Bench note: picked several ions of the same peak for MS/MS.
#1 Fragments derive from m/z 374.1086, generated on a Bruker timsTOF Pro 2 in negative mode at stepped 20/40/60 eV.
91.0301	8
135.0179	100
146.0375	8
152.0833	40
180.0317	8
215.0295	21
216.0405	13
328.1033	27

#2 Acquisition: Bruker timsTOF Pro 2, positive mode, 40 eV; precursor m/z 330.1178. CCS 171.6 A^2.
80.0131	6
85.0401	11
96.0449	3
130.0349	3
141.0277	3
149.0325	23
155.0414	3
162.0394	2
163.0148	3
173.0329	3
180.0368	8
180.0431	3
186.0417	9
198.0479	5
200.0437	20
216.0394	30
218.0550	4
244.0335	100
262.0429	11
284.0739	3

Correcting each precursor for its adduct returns 329.1104 from 374.1086 as [M+HCOO]-, 329.1105 from 330.1178 as [M+H]+.
FORMULA	C13H14F3N5O2
FRAGMENTS	from the [M+H]+ precursor, 244.0335 C9H5F3N3O2+; 216.0394 C8H5F3N3O+; 200.0437 C8H5F3N3+; 149.0325 C5H4F3N2+; 85.0401 C3H5N2O+
SMILES	NC1CCN(C(=O)c2cc(Cn3ccc(C(F)(F)F)n3)on2)C1
